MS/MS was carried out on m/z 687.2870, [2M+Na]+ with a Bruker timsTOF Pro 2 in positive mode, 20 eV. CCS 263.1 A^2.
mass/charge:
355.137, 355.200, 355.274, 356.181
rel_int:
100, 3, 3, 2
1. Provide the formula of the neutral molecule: C16H20N4O4
2. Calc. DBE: 9
